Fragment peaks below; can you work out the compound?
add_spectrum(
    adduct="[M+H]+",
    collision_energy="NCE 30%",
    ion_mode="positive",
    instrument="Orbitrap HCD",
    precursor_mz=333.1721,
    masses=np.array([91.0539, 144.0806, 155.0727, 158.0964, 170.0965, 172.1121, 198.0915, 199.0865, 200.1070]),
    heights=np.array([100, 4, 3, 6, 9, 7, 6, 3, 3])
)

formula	C20H20N4O
smiles	C1CC1c1c(C(=O)NCc2ccccc2)nnn1-c1ccc(C)cc1
name	N-benzyl-5-cyclopropyl-1-(4-methylphenyl)-1H-1,2,3-triazole-4-carboxamide
